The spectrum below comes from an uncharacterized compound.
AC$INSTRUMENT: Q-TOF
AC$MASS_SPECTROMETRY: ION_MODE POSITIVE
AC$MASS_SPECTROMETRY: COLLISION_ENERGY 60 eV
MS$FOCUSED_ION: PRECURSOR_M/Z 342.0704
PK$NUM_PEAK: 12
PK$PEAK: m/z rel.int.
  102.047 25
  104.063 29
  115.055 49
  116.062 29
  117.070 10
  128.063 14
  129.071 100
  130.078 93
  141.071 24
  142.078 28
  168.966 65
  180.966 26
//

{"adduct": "[M+H]+", "formula": "C15H20BrNO3", "smiles": "c1(C2(C(=O)N(C)CCO)CCOCC2)cccc(Br)c1"}
